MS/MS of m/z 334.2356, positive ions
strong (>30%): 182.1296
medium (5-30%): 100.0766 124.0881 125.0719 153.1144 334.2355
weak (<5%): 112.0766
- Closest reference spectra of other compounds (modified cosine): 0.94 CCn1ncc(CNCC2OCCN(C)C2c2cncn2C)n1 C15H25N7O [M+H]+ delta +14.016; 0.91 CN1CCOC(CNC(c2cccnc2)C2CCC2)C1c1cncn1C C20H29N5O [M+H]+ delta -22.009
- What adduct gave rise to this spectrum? [M+H]+
- Possible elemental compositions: C16H27N7O (+1.8 ppm), C21H29F2N (+4.6 ppm), C11H27F4N7 (+5.8 ppm), C18H36ClNS (+7.9 ppm); 15 CHNOPSFCl formulas within 10 ppm
- Give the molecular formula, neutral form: C16H27N7O
- The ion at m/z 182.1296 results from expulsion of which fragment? C7H12N4
- Structure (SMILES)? CCn1nc(C)c(CNCC2OCCN(C)C2c2cncn2C)n1
- Instrument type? Bruker timsTOF Pro 2
- Energy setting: 20 eV
- Collision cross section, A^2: 176.6
